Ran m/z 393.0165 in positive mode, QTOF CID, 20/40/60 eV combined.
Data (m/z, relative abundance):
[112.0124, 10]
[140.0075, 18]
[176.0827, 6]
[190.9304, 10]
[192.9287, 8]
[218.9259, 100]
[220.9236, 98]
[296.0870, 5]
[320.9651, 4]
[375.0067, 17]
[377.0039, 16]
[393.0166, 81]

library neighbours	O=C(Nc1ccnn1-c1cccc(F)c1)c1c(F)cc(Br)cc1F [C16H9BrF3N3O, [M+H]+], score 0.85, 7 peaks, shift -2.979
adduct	[M+H]+
neutral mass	392.0084
formula	C16H11BrF2N4O
precursor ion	C16H12BrF2N4O+
fragments	375.0067 C16H10BrF2N4+; 296.0870 C16H10F2N4+; 218.9259 C7H2BrF2O+; 190.9304 C6H2BrF2+; 112.0124 C6H2F2+
neutral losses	H2O (water) to 375.0067
smiles	n1(-c2ccccc2)nc(C)nc1NC(=O)c1c(F)cc(Br)cc1F
name	4-bromo-2,6-difluoro-N-(3-methyl-1-phenyl-1H-1,2,4-triazol-5-yl)benzamide
